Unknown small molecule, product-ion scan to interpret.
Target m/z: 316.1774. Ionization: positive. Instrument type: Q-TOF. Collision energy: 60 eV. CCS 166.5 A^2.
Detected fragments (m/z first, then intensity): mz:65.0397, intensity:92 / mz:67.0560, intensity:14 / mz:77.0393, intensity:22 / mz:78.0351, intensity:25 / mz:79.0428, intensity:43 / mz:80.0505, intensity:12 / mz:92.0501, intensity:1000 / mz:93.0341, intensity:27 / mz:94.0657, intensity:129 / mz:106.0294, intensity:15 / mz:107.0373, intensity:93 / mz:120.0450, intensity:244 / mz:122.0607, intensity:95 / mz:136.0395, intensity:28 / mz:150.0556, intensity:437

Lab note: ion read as [M+H]+, so M = 316.1774 - 1.0073 = 315.1701 Da.
Formula: C16H21N5O2, +1.9 ppm, RDBE 9 (one of 24 candidates at 10 ppm).
Fragment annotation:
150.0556 C8H8NO2+, loss of C8H14N4
122.0607 C7H8NO+, loss of C9H14N4O
120.0450 C7H6NO+, loss of C9H16N4O
94.0657 C6H8N+, loss of C10H14N4O2
92.0501 C6H6N+, loss of C10H16N4O2
79.0428 C5H5N+, loss of C11H17N4O2
65.0397 C5H5+, loss of C11H17N5O2
Fragment-to-structure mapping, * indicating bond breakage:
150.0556 *C(=O)c1ccc(C)nc1OC
122.0607 *c1ccc(C)nc1OC
120.0450 *c1ccc(C)nc1OC
92.0501 *c1ccc(C)nc1*
So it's COc1nc(C)ccc1C(=O)N1CCCC(Cn2ccnn2)C1, which fits C16H21N5O2.
